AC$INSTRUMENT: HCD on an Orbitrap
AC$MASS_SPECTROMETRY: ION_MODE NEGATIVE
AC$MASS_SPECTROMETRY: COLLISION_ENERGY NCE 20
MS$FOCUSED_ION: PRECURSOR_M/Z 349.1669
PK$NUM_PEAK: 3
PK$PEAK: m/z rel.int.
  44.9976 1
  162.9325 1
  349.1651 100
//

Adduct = [M-H]-
Candidate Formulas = C20H22N4O2 (-0.3 ppm), C11H24FN8O2P (-0.6 ppm), C13H22N10S (-2.2 ppm), C17H28F2O3S (+4.2 ppm), C9H24F2N6O6 (+4.7 ppm); 23 CHNOPSFCl formulas within 5 ppm
Formula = C20H22N4O2
Precursor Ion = C20H21N4O2-
Groups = amide, methoxy, tertiary amine, benzene ring, pyridine, indole, piperazine
Smiles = COc1ccc(CN2CCN(C(=O)c3c[nH]c4ccccc34)CC2)cn1
Name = 3-{4-[(6-METHOXYPYRIDIN-3-YL)METHYL]PIPERAZINE-1-CARBONYL}-1H-INDOLE
